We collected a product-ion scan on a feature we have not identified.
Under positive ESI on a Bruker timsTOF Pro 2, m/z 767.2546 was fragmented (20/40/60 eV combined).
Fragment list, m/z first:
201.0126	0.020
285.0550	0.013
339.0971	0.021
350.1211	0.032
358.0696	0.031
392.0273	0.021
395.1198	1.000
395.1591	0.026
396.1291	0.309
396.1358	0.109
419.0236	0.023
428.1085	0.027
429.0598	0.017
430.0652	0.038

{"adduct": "[2M+Na]+", "formula": "C19H20N2O6", "smiles": "O=C(O)COc1cccc(C(=O)NC2CCN(C(=O)c3ccoc3)CC2)c1"}
